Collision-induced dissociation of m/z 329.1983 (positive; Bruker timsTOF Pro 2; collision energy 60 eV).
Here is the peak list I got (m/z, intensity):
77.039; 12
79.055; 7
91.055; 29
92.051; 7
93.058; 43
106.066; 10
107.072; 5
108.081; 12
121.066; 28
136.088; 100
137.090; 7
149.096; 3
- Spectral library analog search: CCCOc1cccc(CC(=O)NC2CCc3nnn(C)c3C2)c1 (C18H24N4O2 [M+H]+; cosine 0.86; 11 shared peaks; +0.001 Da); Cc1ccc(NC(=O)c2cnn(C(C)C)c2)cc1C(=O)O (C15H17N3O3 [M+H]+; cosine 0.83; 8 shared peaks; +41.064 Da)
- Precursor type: [M+H]+
- Possible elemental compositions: C11H24N10S (+1.3 ppm), C17H29ClN2O2 (-2.2 ppm), C18H24N4O2 (+3.3 ppm), C13H24F4N4O (+7.3 ppm), C23H24N2 (-8.9 ppm); 27 CHNOPSFCl formulas within 10 ppm
- Formula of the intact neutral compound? C18H24N4O2
- Deduce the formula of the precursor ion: C18H25N4O2+
- Structural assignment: c12c(nnn1C)CCC(NC(=O)C(C)(C)c1ccccc1OC)C2
